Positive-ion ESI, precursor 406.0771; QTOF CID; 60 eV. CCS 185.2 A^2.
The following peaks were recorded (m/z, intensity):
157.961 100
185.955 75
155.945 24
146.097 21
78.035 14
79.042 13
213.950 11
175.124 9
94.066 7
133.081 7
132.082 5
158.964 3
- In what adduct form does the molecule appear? [M+H]+
- Molecule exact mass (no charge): 405.0688
- Determine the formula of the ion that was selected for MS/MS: C18H21BrN3O3+
- Give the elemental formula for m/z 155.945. C5H3BrN+
- What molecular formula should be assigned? C18H20BrN3O3
- Resolved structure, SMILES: O=C(Cn1cc(Br)ccc1=O)N1CCC(O)(Cc2ccncc2)CC1
- Common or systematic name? 5-bromo-1-(2-{4-hydroxy-4-[(pyridin-4-yl)methyl]piperidin-1-yl}-2-oxoethyl)-1,2-dihydropyridin-2-one
